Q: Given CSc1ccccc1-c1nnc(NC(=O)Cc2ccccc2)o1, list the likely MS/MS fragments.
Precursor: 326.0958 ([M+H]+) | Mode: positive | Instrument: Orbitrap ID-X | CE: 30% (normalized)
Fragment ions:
<pre>
208.0541; 100 (C9H10N3OS+),
191.0273; 3 (C9H7N2OS+),
166.0322; 96,
165.0482; 7 (C8H9N2S+),
159.0916; 3,
150.0371; 42,
91.0541; 19 (C7H7+)
</pre>
